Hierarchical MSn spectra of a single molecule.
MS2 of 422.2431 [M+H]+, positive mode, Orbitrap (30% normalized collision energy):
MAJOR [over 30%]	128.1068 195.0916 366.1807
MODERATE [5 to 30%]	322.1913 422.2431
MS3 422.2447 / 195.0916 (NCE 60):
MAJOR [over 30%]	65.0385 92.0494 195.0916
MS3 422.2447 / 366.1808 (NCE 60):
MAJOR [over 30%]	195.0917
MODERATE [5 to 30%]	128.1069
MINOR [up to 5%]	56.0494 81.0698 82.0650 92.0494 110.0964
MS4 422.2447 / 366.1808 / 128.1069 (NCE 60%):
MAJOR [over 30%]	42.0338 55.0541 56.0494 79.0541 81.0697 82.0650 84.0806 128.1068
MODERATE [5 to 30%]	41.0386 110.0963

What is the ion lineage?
C25H32N3O3+, minus C12H21NO3 gives C13H11N2+
C25H32N3O3+, minus C4H8 gives C21H24N3O3+, minus C14H10N2O2 gives C7H14NO+
{"formula": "C25H31N3O3", "smiles": "CC(C)(C)OC(=O)N1CCC(C(CO)n2c(-c3ccccc3)nc3ccccc32)CC1"}
